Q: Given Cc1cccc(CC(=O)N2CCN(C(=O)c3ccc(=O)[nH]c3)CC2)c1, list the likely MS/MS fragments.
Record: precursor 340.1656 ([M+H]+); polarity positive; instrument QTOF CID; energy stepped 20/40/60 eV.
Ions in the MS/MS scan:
strong (>30%): 122.0240 [C6H4NO2+] 105.0701 [C8H9+] 208.1082 [C10H14N3O2+] 219.1496 [C13H19N2O+] 87.0918 [C4H11N2+]
medium (5-30%): 340.1681 [C19H22N3O3+] 94.0288 [C5H4NO+] 77.0387 [C6H5+] 79.0544 [C6H7+] 103.0540 [C8H7+]
weak (<5%): 160.0488 85.0751 [C4H9N2+]
CCS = 185.2
